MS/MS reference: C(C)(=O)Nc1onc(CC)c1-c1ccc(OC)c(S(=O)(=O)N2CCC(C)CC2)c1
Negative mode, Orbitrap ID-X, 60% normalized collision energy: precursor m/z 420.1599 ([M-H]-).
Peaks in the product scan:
41.998 94 CNO-
63.962 135 O2S-
64.970 160 HO2S-
95.013 112
123.008 697
139.003 199
162.059 387 C6H12NO2S-
253.077 999
279.080 824 C13H15N2O3S-
291.080 198 C14H15N2O3S-
319.111 65 C16H19N2O3S-
